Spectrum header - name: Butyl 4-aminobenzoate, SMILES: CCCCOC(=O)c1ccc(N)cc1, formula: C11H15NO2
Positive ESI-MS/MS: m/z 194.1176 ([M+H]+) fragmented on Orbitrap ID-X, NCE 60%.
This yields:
strong (>30%): 65.039 92.050 [C6H6N+] 94.065 [C6H8N+] 95.049 [C6H7O+] 120.045 [C7H6NO+]
medium (5-30%): 77.039 [C6H5+] 93.057 [C6H7N+]
